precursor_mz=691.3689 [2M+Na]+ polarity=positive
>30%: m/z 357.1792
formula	C18H26N2O4
precursor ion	C36H52N4NaO8+
fragments	357.1792 C18H26N2NaO4+
instrument	Bruker timsTOF Pro 2
collision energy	20 eV
ccs	260.3
